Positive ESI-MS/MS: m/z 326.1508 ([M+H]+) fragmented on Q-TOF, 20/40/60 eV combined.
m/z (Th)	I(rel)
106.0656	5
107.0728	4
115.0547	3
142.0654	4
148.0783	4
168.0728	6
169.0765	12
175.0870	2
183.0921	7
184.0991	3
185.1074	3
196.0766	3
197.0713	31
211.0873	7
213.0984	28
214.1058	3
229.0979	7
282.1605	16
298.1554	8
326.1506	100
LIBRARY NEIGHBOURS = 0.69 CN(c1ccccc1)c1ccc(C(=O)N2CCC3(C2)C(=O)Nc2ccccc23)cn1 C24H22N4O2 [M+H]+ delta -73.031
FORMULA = C18H19N3O3
SMILES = CN(c1ccccc1)c1ccc(C(=O)N2CCCC2C(=O)O)cn1
